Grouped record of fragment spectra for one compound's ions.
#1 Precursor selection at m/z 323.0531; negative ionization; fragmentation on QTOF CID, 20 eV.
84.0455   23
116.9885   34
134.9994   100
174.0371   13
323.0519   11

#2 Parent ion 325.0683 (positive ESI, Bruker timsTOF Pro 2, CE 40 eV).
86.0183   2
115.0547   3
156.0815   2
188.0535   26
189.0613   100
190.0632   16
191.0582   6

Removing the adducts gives 324.0604 from 323.0531 as [M-H]-; 324.0610 from 325.0683 as [M+H]+.
Question: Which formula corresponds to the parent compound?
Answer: C14H16N2O3S2
Question: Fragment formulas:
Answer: from the [M+H]+ precursor, 189.0613 C11H11NS+; 188.0535 C11H10NS+
Question: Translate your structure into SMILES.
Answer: Cc1nc(-c2ccccc2)sc1CS(=O)(=O)C(C)C(N)=O
